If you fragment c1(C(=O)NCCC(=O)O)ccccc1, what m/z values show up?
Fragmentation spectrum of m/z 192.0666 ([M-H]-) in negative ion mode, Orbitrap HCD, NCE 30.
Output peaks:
strong (>30%): 120.045 [C7H6NO-] 41.998 [CNO-]
weak (<5%): 192.067 [C10H10NO3-]
